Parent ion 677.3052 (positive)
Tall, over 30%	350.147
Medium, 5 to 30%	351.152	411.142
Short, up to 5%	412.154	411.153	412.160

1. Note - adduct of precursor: [2M+Na]+
2. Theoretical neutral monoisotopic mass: 327.1583
3. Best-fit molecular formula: C18H21N3O3
4. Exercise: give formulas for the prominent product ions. 350.147 C18H21N3NaO3+
5. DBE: 10
6. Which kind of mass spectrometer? Bruker timsTOF Pro 2
7. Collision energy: 40 eV
8. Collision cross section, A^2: 255.7
